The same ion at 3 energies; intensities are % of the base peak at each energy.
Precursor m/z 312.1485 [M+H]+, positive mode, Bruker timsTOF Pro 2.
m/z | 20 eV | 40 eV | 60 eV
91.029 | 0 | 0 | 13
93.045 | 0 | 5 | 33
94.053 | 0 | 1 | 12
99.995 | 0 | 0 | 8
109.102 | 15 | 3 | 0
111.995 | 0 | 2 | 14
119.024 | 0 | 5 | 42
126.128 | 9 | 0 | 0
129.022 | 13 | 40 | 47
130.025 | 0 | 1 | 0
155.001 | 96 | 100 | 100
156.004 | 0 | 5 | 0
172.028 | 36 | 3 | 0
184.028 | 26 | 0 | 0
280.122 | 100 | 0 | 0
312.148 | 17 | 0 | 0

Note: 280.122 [C14H19ClN3O+] is the top peak at low CE, replaced by 155.001 [C6H4ClN2O+] once the energy is high.
1. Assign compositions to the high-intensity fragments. 280.122 C14H19ClN3O+, 184.028 C7H7ClN3O+, 172.028 C6H7ClN3O+, 155.001 C6H4ClN2O+, 129.022 C5H6ClN2+, 119.024 C6H3N2O+, 111.995 C5H3ClN+, 109.102 C8H13+
2. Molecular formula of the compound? C15H22ClN3O2
3. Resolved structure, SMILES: COC1CCC(CCNC(=O)Nc2cncc(Cl)c2)CC1
